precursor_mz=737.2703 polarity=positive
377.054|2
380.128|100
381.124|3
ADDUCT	[2M+Na]+
NEUTRAL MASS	357.1401
FORMULA	C18H17F2N5O
RDBE	12
INSTRUMENT	Bruker timsTOF Pro 2
COLLISION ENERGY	20 eV
CCS	248.0
